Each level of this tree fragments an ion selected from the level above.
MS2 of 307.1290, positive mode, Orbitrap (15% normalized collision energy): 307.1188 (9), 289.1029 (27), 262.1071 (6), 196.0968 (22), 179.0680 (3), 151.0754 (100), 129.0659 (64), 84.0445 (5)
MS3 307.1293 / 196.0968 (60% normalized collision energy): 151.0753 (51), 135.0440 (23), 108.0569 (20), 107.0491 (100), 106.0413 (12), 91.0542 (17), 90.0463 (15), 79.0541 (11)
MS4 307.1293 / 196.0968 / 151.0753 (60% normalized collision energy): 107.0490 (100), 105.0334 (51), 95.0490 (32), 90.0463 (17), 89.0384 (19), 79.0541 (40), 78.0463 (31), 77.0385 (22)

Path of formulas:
C15H19N2O5+, minus C5H5NO2 gives C10H14NO3+, minus CH3NO gives C9H11O2+
Adduct: [M+H]+
Formula: C15H18N2O5
Smiles: COc1ccc(CC(=O)NC2CCC(=O)NC2=O)cc1OC
